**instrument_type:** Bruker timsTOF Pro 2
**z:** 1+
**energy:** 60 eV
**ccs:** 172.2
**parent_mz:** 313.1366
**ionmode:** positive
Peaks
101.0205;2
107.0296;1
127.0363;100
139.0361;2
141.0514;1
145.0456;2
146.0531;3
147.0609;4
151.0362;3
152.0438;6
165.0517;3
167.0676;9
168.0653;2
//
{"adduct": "[M+H]+", "neutral_mass": "312.1285", "precursor_ion": "C15H19F2N2O3+", "fragments": "167.0676 C10H9F2+; 165.0517 C10H7F2+; 152.0438 C9H6F2+; 151.0362 C9H5F2+; 147.0609 C10H8F+; 146.0531 C10H7F+; 127.0363 C7H5F2+", "formula": "C15H18F2N2O3", "rdbe": "7", "groups": "carboxylic acid, urea, benzene ring, aryl fluoride", "smiles": "CC(CNC(=O)N1CCc2c(F)cc(F)cc2C1C)C(=O)O"}
